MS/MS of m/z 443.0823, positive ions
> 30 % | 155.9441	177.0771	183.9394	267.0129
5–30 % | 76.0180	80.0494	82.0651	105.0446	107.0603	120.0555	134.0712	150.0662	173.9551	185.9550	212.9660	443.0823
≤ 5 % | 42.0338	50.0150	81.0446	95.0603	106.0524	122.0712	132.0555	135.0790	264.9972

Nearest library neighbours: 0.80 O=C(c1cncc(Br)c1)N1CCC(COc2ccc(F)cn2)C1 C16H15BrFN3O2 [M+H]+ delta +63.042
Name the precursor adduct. [M+H]+
Monoisotopic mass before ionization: 442.0753
What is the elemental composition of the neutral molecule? C19H19BrN6O2
Double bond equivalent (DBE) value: 13
Top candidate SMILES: Cn1cc(-c2cnc(OC3CCN(C(=O)c4cncc(Br)c4)CC3)nc2)cn1
Instrument: Orbitrap ID-X, MSn scans merged into one pseudo-MS2
CE: stepped or merged NCE 15/20/40/60
